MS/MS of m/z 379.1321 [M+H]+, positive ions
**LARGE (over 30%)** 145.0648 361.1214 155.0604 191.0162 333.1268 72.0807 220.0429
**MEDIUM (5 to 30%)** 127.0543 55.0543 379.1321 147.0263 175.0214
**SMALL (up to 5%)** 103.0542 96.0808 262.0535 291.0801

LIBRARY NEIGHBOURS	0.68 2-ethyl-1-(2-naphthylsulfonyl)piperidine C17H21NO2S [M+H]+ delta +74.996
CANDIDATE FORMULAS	C18H22N2O5S (-0.3 ppm), C19H15FN6O2 (+2.0 ppm), C11H16F6N6O2 (+2.5 ppm), C10H22Cl2F2N8O (-3.6 ppm), C21H21F3OS (-4.5 ppm); 69 CHNOPSFCl formulas within 5 ppm
FORMULA	C18H22N2O5S
SMILES	c1cccc2cc(S(=O)(=O)NCCC(=O)NCC(C)(C)C(=O)O)ccc12
INSTRUMENT	Orbitrap ID-X, MSn scans merged into one pseudo-MS2
COLLISION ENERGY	merged NCE 15/20/40/60
